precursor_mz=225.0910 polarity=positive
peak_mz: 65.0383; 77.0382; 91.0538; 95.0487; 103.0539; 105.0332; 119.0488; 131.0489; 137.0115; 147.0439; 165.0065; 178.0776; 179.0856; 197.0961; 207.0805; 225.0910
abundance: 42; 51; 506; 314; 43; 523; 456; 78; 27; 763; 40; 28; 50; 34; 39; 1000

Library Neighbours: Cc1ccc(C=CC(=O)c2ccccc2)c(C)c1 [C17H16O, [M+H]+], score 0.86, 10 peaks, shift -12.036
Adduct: [M+H]+
Formula: C15H12O2
Precursor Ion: C15H13O2+
Class: Phenylpropanoids and polyketides > Linear 1,3-diarylpropanoids > Chalcones and dihydrochalcones
Smiles: O=C(C=Cc1ccc(O)cc1)c1ccccc1
Name: 4-Hydroxychalcone
Instrument: Orbitrap ID-X
Collision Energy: NCE 20/30/60 merged
